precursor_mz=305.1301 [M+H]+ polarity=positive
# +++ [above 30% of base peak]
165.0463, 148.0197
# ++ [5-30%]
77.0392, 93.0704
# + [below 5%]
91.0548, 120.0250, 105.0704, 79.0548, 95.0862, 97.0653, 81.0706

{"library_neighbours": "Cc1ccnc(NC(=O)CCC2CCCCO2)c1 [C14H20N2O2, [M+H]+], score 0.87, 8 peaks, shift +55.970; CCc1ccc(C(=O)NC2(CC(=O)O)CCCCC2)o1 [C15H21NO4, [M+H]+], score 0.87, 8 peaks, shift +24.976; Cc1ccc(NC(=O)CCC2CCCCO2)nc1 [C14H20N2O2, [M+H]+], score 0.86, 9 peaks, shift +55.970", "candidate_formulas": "C18H21ClO2 (-0.6 ppm), C16H17FN2O3 (+1.7 ppm), C10H19F3N2O5 (-5.9 ppm); 44 CHNOPSFCl formulas within 10 ppm", "formula": "C16H17FN2O3", "smiles": "C1COCCC12C(O)CC2NC(=O)c1cccc(F)c1C#N", "instrument": "Bruker timsTOF Pro 2", "collision_energy": "40 eV", "ccs": "162.9"}
